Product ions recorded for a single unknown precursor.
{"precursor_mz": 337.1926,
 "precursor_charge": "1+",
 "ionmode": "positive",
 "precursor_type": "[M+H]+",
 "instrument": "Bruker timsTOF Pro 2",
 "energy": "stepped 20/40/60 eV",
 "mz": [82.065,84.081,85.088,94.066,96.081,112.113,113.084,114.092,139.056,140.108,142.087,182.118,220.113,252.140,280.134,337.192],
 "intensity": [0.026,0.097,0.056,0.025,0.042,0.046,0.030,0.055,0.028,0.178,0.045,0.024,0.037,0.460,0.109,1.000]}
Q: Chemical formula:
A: C18H25FN2O3
Q: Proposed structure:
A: C(CN1CCC(C(O)C(=O)NC2CC2)CC1)Oc1ccc(F)cc1
